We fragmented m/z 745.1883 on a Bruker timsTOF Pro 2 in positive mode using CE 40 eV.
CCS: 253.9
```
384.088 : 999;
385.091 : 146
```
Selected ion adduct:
[2M+Na]+
Neutral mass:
361.0984
Which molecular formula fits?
C18H19NO5S
